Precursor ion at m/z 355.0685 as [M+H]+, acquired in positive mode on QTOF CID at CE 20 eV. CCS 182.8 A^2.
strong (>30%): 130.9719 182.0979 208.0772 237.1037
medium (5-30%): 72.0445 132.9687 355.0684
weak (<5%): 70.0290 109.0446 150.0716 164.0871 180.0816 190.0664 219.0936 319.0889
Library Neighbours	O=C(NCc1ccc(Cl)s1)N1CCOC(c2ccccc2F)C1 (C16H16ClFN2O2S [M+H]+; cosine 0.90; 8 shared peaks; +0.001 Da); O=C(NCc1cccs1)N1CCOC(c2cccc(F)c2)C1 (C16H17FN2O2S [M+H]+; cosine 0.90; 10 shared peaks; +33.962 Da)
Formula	C16H16ClFN2O2S
Fragments	237.1037 C12H14FN2O2+; 208.0772 C11H11FNO2+; 182.0979 C10H13FNO+; 130.9719 C5H4ClS+; 72.0445 C3H6NO+
Smiles	O=C(NCc1ccc(Cl)s1)N1CCOC(c2ccc(F)cc2)C1
